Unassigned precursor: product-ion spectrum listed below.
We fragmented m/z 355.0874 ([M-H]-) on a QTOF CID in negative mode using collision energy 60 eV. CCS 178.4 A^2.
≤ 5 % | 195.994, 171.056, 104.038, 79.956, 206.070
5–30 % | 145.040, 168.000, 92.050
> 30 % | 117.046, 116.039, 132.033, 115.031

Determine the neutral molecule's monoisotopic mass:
356.0943
Precursor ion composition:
C17H15N4O3S-
Determine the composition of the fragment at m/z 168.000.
C6H4N2O2S-
Which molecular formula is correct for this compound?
C17H16N4O3S
Candidate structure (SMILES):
C=CCNC(=O)c1ccccc1NS(=O)(=O)c1c[nH]c2ncccc12
